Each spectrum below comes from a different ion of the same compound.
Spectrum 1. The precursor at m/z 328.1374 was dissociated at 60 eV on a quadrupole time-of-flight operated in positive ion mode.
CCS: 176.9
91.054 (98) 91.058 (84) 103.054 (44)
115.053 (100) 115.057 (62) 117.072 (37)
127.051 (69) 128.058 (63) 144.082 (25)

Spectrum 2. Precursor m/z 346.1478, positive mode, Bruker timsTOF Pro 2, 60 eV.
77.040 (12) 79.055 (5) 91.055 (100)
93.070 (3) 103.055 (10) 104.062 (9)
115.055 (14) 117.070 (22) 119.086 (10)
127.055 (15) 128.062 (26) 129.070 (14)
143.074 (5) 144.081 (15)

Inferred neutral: 345.1407 from 328.1374 as [M+H-H2O]+, 345.1405 from 346.1478 as [M+H]+
FORMULA	C19H23NO3S
FRAGMENTS	from the [M+H-H2O]+ precursor, 144.082 C10H10N+; 115.053 C9H7+; 103.054 C8H7+; 91.054 C7H7+
SMILES	CC(C)c1ccc(S(=O)(=O)N2CC(O)CC2c2ccccc2)cc1
NAME	5-phenyl-1-[4-(propan-2-yl)benzenesulfonyl]pyrrolidin-3-ol
